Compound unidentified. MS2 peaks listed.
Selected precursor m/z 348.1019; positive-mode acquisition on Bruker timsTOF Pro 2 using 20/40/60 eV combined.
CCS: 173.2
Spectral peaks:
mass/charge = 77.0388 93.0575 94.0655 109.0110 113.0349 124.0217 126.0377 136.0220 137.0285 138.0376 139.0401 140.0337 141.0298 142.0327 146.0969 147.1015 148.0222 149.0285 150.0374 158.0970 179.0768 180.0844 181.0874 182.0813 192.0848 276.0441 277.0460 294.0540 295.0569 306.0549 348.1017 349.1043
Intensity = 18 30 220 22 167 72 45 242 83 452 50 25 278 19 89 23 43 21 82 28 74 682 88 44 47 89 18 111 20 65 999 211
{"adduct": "[M+H]+", "formula": "C16H17N3O4S", "rdbe": "10", "groups": "amide; imide; urea; thioether; benzene ring", "smiles": "C1(=O)C(=O)N(CC(=O)N2CCC(C)Sc3ccccc32)C(=O)N1C", "name": "1-methyl-3-[2-(2-methyl-2,3,4,5-tetrahydro-1,5-benzothiazepin-5-yl)-2-oxoethyl]imidazolidine-2,4,5-trione"}
